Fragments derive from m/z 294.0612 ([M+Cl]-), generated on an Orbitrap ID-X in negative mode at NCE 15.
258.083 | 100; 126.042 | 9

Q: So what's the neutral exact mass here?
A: 259.0917
Q: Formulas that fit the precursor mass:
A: C8H13N5O5 (+0.5 ppm), C10H20Cl2FNO (+4.6 ppm), C9H9N9O (-4.7 ppm); 9 CHNOPSFCl formulas within 5 ppm
Q: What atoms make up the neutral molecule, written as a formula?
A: C8H13N5O5
Q: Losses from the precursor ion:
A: ClH (hydrogen chloride) to 258.083
Q: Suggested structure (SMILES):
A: Nc1nc(N)n(C2OC(CO)C(O)C2O)c(=O)n1
Q: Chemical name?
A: 6-Amino-5-azacytidine
